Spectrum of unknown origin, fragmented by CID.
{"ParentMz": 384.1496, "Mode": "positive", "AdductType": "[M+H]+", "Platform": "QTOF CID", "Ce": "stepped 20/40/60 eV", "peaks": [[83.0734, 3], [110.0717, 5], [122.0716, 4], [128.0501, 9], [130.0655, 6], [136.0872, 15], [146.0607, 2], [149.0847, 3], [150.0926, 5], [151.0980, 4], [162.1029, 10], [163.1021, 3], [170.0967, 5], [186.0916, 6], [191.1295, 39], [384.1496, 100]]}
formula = C19H21N5O2S
smiles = O=S(=O)(c1cnc2ccccc2c1)N1CCCC(c2nncn2C2CC2)C1
